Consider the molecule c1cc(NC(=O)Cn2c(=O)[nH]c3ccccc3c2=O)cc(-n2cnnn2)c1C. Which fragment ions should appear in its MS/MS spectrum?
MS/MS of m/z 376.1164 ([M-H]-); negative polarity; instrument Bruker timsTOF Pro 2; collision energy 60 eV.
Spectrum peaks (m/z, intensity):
#M/Z	RA	assignment
92.0506	23
104.0502	14	C7H6N-
131.0501	54	C9H7O-
146.0726	100
156.0333	17	C7H2N5-
157.0409	81	C9H5N2O-
161.0354	17	C8H5N2O2-
172.0518	24	C9H6N3O-
